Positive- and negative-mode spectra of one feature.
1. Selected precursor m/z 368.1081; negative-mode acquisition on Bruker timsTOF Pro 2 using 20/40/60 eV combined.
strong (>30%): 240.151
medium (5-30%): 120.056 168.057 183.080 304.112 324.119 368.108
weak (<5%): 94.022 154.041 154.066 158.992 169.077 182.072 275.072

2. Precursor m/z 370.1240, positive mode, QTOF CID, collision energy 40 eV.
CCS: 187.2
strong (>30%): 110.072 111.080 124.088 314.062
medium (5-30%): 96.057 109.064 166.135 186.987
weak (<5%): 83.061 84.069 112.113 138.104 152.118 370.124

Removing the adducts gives 369.1154 from 368.1081 as [M-H]-; 369.1167 from 370.1240 as [M+H]+.
Formula	C16H20FN3O4S
Fragments	from the [M-H]- precursor, 324.119 C15H19FN3O2S-, 304.112 C15H18N3O2S-, 120.056 C6H6N3-
Name	4-{[5-ethyl-1-(2-methylpropyl)-1H-pyrazol-4-yl]sulfamoyl}-3-fluorobenzoic acid
Smiles	C(C)(C)Cn1ncc(NS(=O)(=O)c2ccc(C(=O)O)cc2F)c1CC
